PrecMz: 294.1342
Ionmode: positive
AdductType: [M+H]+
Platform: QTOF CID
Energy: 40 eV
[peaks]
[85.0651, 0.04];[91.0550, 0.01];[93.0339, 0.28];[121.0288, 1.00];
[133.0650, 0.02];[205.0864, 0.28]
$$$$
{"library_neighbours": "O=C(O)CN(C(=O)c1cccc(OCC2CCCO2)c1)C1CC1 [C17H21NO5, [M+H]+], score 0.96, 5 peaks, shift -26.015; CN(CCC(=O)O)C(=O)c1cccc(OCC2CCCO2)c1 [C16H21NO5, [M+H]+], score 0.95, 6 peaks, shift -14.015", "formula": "C15H19NO5", "fragments": "205.0864 C12H13O3+, 121.0288 C7H5O2+, 93.0339 C6H5O+, 85.0651 C5H9O+", "rdbe": "7", "groups": "carboxylic acid; amide; benzene ring", "smiles": "CC(NC(=O)c1cccc(OCC2CCCO2)c1)C(=O)O"}
